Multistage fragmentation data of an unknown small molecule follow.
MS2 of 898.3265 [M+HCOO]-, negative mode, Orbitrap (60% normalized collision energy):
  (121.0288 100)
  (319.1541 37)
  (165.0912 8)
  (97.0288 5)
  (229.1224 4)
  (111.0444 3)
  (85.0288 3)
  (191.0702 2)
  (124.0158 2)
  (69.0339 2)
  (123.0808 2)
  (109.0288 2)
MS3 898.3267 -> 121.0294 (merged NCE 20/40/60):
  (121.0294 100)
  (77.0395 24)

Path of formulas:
C48H52NO16- -(C41H47NO14)-> C7H5O2-
- Identify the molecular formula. C47H51NO14
- Compound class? Prenol lipids / Diterpenoids
- Elucidated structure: CC(=O)OC1C(=O)C2(C)C(O)CC3OCC3(OC(C)=O)C2C(OC(=O)c2ccccc2)C2(O)CC(OC(=O)C(O)C(NC(=O)c3ccccc3)c3ccccc3)C(C)=C1C2(C)C
